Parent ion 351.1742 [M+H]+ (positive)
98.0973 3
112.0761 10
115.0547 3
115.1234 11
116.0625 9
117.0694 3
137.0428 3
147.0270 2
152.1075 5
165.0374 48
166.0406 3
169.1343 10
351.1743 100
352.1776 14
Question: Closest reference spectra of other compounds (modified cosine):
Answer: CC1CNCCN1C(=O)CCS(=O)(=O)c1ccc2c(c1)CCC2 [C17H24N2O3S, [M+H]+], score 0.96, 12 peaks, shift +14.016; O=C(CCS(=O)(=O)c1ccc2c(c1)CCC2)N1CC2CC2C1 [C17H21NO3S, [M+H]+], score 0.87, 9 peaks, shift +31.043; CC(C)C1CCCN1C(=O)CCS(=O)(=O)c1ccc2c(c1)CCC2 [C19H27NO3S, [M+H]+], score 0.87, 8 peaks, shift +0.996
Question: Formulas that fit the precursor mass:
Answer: C18H23F5O (0.0 ppm), C18H26N2O3S (+1.5 ppm), C17H28ClFO4 (+2.6 ppm); 52 CHNOPSFCl formulas within 10 ppm
Question: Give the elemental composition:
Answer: C18H26N2O3S
Question: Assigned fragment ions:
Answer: 169.1343 C9H17N2O+, 165.0374 C9H9OS+, 116.0625 C9H8+, 115.1234 C6H15N2+, 112.0761 C6H10NO+
Question: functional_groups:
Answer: amide; sulfone; secondary amine; benzene ring; piperazine
Question: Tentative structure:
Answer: CC1CN(C(=O)CCS(=O)(=O)c2ccc3c(c2)CCC3)CC(C)N1
Question: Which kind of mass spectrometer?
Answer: Bruker timsTOF Pro 2
Question: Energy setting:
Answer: 20/40/60 eV combined
Question: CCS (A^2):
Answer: 183.3
